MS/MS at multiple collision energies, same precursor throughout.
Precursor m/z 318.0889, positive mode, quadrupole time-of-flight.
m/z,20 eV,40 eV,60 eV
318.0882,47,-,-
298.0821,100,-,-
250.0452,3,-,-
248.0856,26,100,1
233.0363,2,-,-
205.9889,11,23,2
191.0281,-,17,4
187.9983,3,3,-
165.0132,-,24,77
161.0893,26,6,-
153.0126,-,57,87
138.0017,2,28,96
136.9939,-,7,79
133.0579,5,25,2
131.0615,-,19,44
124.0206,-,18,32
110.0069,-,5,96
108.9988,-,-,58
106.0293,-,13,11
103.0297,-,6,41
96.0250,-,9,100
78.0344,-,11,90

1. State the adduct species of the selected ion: [M+H]+
2. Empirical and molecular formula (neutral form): C13H14F3N3OS
3. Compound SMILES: C(F)(F)(F)Sc1ncccc1C(=O)N(CC)CC(C)C#N
4. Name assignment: N-(2-cyano-2-methylethyl)-N-ethyl-2-[(trifluoromethyl)sulfanyl]pyridine-3-carboxamide
